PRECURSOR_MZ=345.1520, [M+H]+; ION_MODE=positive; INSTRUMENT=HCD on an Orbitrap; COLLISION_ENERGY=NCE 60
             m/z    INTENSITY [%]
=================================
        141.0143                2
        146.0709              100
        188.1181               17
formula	C18H18F2N4O
fragments	188.1181 C11H14N3+, 146.0709 C8H8N3+
smiles	CCCn1c(CCNC(=O)c2cc(F)cc(F)c2)nc2cccnc21
name	3,5-DIFLUORO-N-(2-{3-PROPYL-3H-IMIDAZO[4,5-B]PYRIDIN-2-YL}ETHYL)BENZAMIDE
